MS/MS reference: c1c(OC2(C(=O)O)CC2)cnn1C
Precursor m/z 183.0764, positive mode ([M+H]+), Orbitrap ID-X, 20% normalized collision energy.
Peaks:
(68.049,3) | (95.060,12) | (98.047,3) | (99.055,4) | (109.076,7) |
(110.060,6) | (137.071,26) | (183.076,100)
